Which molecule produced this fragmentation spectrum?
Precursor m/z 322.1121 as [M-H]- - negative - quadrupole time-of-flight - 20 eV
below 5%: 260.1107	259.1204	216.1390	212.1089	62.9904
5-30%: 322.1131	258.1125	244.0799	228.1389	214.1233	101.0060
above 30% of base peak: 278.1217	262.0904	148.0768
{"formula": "C16H21NO4S", "smiles": "CCc1ccccc1C(=O)N1CCC(C(=O)O)(S(C)=O)CC1"}
